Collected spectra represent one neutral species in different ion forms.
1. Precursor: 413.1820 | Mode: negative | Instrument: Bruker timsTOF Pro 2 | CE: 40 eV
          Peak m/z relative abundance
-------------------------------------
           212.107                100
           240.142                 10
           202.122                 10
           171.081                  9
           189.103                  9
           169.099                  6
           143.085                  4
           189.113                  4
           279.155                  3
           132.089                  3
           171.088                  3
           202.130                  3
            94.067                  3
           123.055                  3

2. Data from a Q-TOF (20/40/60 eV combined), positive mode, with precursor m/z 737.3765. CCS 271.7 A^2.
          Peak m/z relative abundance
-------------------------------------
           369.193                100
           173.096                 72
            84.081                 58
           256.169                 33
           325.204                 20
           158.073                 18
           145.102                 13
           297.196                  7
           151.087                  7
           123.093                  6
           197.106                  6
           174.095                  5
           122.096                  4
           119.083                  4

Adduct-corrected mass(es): 368.1838 from 413.1820 as [M+HCOO]-; 368.1846 from 737.3765 as [2M+H]+.
Provide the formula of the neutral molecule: C20H24N4O3. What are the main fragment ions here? from the [M+HCOO]- precursor, 212.107 C14H14NO-, 202.122 C13H16NO-, 171.081 C12H11O-, 143.085 C11H11-. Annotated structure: Cc1ccc(C2CC2C(=O)N2CCCC(n3cc(C(=O)O)nn3)C2)cc1C.
